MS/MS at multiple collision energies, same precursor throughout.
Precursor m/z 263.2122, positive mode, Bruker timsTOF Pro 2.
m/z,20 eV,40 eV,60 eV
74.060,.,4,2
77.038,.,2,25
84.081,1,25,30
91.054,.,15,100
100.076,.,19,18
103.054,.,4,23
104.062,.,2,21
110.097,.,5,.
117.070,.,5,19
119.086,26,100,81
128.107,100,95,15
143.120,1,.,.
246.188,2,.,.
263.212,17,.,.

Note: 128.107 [C7H14NO+] is the top peak at low CE, replaced by 91.054 [C7H7+] once the energy is high.
What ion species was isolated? [M+H]+. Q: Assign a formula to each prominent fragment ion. 128.107 C7H14NO+, 119.086 C9H11+, 117.070 C9H9+, 104.062 C8H8+, 103.054 C8H7+, 100.076 C5H10NO+, 91.054 C7H7+, 84.081 C5H10N+. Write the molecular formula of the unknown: C16H26N2O. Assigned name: 2-(3-{[(2,4-dimethylphenyl)methyl]amino}piperidin-1-yl)ethan-1-ol. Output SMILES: Cc1ccc(CNC2CCCN(CCO)C2)c(C)c1.
